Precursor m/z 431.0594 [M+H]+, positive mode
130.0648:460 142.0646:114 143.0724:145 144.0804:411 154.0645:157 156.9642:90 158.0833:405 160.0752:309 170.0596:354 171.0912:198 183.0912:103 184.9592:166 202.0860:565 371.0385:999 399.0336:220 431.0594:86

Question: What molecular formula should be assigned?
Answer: C20H19BrN2O4
Question: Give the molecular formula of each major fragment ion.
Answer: 371.0385 C18H16BrN2O2+, 202.0860 C12H12NO2+, 158.0833 C10H10N2+, 144.0804 C10H10N+, 130.0648 C9H8N+
Question: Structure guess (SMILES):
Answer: COC(=O)C(Cc1c[nH]c2ccccc12)NC(=O)COc1ccc(Br)cc1
Question: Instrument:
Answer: Orbitrap ID-X
Question: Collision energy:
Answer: merged NCE 15/20/60
